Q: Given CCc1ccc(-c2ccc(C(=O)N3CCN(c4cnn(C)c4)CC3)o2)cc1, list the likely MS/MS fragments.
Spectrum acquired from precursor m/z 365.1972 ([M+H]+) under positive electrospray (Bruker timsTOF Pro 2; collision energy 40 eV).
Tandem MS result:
[128.0626, 5] [C10H8+]
[143.0863, 92] [C11H11+]
[199.0759, 100] [C13H11O2+]
CCS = 200.4
